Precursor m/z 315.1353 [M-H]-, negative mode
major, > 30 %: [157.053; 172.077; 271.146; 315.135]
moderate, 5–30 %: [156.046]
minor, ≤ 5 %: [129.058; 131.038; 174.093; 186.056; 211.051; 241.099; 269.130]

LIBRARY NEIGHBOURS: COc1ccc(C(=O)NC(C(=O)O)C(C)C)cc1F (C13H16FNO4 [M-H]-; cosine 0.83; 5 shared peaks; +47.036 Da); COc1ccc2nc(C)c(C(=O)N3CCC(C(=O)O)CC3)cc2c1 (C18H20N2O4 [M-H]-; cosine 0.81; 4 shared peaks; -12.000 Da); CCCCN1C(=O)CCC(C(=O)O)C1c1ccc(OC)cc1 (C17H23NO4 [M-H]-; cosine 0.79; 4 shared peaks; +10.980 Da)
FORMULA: C17H20N2O4
FRAGMENTS: 271.146 C16H19N2O2-; 241.099 C14H13N2O2-; 172.077 C11H10NO-; 157.053 C10H7NO-; 156.046 C10H6NO-
SMILES: COc1ccc2cc(C(=O)NC(C(=O)O)C(C)C)c(C)nc2c1
NAME: (2R)-2-[(7-methoxy-2-methylquinolin-3-yl)formamido]-3-methylbutanoic acid
INSTRUMENT: Bruker timsTOF Pro 2
COLLISION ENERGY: stepped 20/40/60 eV
CCS: 184.2
